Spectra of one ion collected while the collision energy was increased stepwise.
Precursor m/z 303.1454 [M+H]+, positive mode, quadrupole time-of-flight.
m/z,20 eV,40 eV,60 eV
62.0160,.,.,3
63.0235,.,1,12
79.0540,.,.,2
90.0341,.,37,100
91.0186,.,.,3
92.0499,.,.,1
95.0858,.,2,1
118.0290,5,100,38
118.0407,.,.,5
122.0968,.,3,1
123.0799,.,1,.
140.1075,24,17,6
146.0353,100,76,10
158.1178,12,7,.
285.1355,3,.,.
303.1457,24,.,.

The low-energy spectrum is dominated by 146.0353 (C7H4N3O+), the high-energy spectrum by 90.0341 (C6H4N+).
- Main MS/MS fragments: 158.1178 C8H16NO2+; 146.0353 C7H4N3O+; 140.1075 C8H14NO+; 90.0341 C6H4N+; 63.0235 C5H3+
- Formula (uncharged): C15H18N4O3
- Substance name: 3-[1-(1H-1,2,3-benzotriazole-5-carbonyl)piperidin-2-yl]propanoic acid
- What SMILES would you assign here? O=C(O)CCC1CCCCN1C(=O)c1ccc2[nH]nnc2c1
